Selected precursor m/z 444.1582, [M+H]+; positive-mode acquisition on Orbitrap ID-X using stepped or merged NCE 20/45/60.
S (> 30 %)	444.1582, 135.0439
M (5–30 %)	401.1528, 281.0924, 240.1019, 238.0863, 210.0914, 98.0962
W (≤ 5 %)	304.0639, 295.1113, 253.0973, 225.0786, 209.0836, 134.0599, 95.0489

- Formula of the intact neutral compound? C22H25N3O5S
- Assign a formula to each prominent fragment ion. 281.0924 C16H13N2O3+; 98.0962 C6H12N+; 95.0489 C6H7O+
- Molecular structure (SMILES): COc1ccccc1-c1nnc(-c2ccc(OC)c(S(=O)(=O)N3CCCCCC3)c2)o1
- Any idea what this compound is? 1-{2-METHOXY-5-[5-(2-METHOXYPHENYL)-1,3,4-OXADIAZOL-2-YL]BENZENESULFONYL}AZEPANE
